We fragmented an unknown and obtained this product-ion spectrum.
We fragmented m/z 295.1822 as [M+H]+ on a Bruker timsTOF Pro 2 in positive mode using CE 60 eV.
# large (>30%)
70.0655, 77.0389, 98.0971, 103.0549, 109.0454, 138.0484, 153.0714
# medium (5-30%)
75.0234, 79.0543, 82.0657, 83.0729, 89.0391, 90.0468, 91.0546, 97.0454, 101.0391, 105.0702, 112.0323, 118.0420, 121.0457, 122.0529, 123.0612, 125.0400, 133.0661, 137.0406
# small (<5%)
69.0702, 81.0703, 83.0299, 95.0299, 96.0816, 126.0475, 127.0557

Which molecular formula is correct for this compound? C16H23FN2O2
SMILES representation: COc1cc(C(C)NC(=O)C2(C)CCCNC2)ccc1F
